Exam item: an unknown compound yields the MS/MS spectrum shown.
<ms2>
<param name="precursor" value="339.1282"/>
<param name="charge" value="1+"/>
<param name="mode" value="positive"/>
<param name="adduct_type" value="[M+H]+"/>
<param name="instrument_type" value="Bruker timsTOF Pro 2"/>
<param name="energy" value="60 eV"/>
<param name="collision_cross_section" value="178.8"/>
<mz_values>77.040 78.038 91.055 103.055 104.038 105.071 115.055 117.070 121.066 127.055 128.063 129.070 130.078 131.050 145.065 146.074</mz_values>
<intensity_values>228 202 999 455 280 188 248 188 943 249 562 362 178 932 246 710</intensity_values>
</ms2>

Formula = C18H18N4OS
Groups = methoxy, aniline nitrogen, benzene ring, pyridine, pyrrolidine
Smiles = COc1ccc(C2CCCN2c2nnc(-c3ccccn3)s2)cc1
